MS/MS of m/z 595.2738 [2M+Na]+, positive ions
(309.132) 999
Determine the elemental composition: C15H18N4O2. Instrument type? Bruker timsTOF Pro 2. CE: 40 eV. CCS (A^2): 240.3.
